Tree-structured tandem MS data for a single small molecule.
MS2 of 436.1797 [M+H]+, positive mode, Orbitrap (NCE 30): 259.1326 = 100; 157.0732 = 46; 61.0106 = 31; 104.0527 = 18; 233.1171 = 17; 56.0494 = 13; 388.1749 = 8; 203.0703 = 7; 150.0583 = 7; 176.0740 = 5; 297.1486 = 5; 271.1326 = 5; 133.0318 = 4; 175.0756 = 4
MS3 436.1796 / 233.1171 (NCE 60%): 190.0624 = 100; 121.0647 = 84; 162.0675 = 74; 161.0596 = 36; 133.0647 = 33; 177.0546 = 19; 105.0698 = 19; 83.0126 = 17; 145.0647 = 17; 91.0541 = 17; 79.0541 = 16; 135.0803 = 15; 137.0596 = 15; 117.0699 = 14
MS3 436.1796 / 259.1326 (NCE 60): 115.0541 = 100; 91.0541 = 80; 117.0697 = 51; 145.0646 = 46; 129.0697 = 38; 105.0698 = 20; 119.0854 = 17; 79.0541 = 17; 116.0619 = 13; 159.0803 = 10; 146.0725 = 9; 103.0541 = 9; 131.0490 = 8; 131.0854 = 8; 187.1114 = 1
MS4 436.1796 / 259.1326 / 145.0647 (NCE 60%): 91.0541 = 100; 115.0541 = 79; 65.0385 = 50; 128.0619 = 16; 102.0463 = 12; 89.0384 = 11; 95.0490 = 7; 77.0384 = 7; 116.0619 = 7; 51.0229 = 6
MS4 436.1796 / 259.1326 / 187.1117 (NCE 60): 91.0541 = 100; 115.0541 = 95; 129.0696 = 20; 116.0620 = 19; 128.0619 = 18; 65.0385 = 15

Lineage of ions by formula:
C22H30NO6S+, minus C8H13NO3S gives C14H17O3+
C22H30NO6S+, minus C6H11NO3S gives C16H19O3+, minus C6H10O2 gives C10H9O+
C22H30NO6S+, minus C6H11NO3S gives C16H19O3+, minus C3H4O2 gives C13H15O+
1. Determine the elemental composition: C22H29NO6S
2. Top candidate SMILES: CCCCc1cc(=O)oc2c(C)c(OC(C)C(=O)NC(CCSC)C(=O)O)ccc12
3. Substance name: EiM07-16990
